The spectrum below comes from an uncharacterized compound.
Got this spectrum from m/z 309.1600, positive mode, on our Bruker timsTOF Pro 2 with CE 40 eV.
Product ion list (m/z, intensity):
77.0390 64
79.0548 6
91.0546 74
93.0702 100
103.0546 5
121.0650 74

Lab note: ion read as [M+H]+, so M = 309.1600 - 1.0073 = 308.1527 Da.
Elemental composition C19H20N2O2 (+0.8 ppm, RDBE 11), picked from 26 formulas within 10 ppm.
Interpretation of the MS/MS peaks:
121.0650 C8H9O+, loss of C11H12N2O
93.0702 C7H9+, loss of C12H12N2O2
91.0546 C7H7+, loss of C12H14N2O2; benzyl/tropylium
79.0548 C6H7+, loss of C13H14N2O2
77.0390 C6H5+, loss of C13H16N2O2; phenyl
Possible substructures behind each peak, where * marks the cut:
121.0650 *Cc1ccc(CO)cc1
Identified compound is 3-(4-{[4-(hydroxymethyl)phenyl]methyl}morpholin-2-yl)benzonitrile; C19H20N2O2; N#Cc1cccc(C2CN(Cc3ccc(CO)cc3)CCO2)c1
Can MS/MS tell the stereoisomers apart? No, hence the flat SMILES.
